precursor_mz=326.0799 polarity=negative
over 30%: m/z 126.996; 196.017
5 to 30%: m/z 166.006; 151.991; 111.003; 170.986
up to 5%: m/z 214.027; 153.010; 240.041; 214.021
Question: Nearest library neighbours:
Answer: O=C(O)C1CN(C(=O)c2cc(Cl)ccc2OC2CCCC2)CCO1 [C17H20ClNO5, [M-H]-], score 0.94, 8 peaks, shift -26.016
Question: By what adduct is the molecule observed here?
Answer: [M-H]-
Question: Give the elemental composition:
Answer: C15H18ClNO5
Question: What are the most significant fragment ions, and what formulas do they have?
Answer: 196.017 C9H7ClNO2-, 166.006 C8H5ClNO-, 151.991 C7H3ClNO-, 126.996 C6H4ClO-, 111.003 C6H4Cl-
Question: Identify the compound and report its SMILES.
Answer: CC(C)Oc1ccc(Cl)cc1C(=O)N1CCOC(C(=O)O)C1
Question: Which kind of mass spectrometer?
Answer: Bruker timsTOF Pro 2
Question: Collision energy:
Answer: 40 eV
Question: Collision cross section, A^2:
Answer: 171.5
